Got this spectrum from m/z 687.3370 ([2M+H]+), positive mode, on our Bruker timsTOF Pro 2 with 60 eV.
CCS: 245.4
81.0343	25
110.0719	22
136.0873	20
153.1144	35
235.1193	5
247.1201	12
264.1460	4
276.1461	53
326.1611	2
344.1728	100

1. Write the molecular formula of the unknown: C17H21N5O3
2. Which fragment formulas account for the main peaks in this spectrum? 344.1728 C17H22N5O3+, 276.1461 C13H18N5O2+, 153.1144 C7H13N4+
3. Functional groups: amide; lactam; furan
4. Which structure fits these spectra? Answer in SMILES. CC(NC(=O)C1CC(=O)N(Cc2ccco2)C1)c1nnc2n1CCC2
5. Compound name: 1-[(furan-2-yl)methyl]-5-oxo-N-(1-{5H,6H,7H-pyrrolo[2,1-c][1,2,4]triazol-3-yl}ethyl)pyrrolidine-3-carboxamide
